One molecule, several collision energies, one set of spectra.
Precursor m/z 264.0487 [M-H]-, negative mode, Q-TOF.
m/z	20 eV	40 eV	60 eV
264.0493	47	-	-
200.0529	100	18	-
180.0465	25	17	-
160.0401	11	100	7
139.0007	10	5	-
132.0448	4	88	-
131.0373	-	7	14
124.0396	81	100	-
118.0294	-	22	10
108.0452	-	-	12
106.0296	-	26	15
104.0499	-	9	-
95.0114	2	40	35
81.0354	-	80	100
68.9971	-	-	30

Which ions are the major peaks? 200.0529 C9H8F2NO2-, 180.0465 C9H7FNO2-, 160.0401 C9H6NO2-, 139.0007 C4H2F3O2-, 132.0448 C8H6NO-, 131.0373 C8H5NO-, 124.0396 C6H6NO2-, 118.0294 C7H4NO-. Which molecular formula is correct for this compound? C10H10F3NO4. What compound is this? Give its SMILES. Cc1ccoc1C(=O)NC(CC(=O)O)C(F)(F)F.
